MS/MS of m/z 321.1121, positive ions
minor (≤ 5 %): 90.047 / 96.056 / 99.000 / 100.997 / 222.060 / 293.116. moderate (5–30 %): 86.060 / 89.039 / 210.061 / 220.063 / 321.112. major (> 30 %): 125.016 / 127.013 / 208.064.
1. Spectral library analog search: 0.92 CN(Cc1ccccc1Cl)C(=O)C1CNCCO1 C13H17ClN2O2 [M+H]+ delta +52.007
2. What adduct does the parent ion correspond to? [M+H]+
3. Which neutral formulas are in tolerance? C15H17ClN4O2 (+2.6 ppm), C12H20F4O3S (-6.6 ppm), C16H12N6O2 (+8.3 ppm); 70 CHNOPSFCl formulas within 10 ppm
4. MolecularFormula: C15H17ClN4O2
5. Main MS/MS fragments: 220.063 C11H11ClN3+; 208.064 C10H11ClN3+; 125.016 C7H6Cl+; 89.039 C7H5+; 86.060 C4H8NO+
6. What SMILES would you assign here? c1(Cn2nccc2NC(=O)C2CNCCO2)ccc(Cl)cc1
7. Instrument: Bruker timsTOF Pro 2
8. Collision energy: stepped 20/40/60 eV
9. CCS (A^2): 170.4
